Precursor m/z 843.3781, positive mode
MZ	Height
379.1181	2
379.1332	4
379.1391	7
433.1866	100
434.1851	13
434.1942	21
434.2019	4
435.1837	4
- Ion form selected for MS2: [2M+Na]+
- Give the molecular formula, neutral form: C22H26N4O4
- Instrument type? Bruker timsTOF Pro 2
- Energy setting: 60 eV
- Collision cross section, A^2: 286.4
